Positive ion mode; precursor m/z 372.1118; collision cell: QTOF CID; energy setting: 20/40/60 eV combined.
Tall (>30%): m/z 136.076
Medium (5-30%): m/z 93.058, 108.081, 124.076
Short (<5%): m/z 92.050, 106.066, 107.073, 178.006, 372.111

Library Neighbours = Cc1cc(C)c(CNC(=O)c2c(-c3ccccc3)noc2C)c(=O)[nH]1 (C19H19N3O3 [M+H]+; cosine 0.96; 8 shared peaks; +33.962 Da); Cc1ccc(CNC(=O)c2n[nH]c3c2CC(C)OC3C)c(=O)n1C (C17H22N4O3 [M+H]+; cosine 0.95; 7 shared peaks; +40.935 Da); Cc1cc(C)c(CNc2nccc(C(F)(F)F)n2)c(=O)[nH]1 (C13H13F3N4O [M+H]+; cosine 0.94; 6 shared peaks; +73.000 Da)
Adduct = [M+H]+
Formula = C19H18ClN3O3
Smiles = Cc1cc(C)c(CNC(=O)c2c(-c3ccccc3Cl)noc2C)c(=O)[nH]1
